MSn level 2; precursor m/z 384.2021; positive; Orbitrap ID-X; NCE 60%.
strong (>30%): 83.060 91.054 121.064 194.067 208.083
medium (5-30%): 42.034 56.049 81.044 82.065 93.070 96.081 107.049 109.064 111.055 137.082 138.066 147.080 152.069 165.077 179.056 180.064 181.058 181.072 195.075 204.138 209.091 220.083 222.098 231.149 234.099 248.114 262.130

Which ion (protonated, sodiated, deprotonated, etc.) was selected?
[M+H]+
Possible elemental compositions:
C14H26N9O2P (+0.3 ppm), C16H29F3N3O2P (-0.3 ppm), C20H28ClF2N3 (+2.2 ppm), C20H25N5O3 (-2.4 ppm); 28 CHNOPSFCl formulas within 5 ppm
Molecular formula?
C20H25N5O3
Proposed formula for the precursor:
C20H26N5O3+
What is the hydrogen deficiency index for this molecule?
11
Structure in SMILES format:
n1c(N2CCC(Cc3ccccc3OC)CC2)n(C)c2c(=O)[nH]c(=O)n(C)c12
